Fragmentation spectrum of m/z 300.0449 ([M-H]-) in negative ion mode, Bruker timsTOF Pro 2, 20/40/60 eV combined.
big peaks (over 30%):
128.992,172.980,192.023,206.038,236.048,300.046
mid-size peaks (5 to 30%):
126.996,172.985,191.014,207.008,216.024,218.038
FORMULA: C13H13ClFNO4
RDBE: 7
GROUPS: carboxylic acid; amide; benzene ring; morpholine; aryl fluoride; aryl chloride
SMILES: O=C(O)CC1CN(C(=O)c2cc(Cl)ccc2F)CCO1
